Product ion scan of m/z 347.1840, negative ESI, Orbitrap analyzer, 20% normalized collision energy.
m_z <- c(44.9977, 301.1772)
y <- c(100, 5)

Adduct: [M+HCOO]-
Chemical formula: C15H22N6O
Identify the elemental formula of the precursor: C16H23N6O3-
Determine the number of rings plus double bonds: 8
Report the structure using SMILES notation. Cn1ncc2c(N3CCC(C(=O)NC(C)(C)C)C3)ncnc21
